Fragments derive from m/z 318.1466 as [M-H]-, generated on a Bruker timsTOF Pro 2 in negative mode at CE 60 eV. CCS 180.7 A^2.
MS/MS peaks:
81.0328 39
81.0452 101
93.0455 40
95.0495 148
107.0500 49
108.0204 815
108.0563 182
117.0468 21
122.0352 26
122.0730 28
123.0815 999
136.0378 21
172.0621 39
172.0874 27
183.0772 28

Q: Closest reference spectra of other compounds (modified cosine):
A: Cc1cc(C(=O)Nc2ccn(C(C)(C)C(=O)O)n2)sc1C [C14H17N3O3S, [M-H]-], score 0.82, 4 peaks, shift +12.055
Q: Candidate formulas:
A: C17H17N7 (-2.1 ppm), C16H21N3O4 (+2.1 ppm), C10H22N7O3P (+5.3 ppm); 30 CHNOPSFCl formulas within 10 ppm
Q: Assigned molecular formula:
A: C16H21N3O4
Q: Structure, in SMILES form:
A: CCc1cc(C(=O)Nc2cnn(C(C)(C)C(=O)O)c2)oc1CC
